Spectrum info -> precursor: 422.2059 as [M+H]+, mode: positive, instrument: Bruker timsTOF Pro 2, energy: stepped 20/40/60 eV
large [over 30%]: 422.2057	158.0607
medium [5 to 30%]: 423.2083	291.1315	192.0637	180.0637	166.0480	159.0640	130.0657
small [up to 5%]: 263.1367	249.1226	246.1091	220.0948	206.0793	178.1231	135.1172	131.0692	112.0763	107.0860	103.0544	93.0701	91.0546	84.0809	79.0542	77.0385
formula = C22H26F3N3O2
smiles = Cn1ccc2cc(C(=O)N3CCC(C4CCCN(C(=O)C(F)(F)F)C4)CC3)ccc21
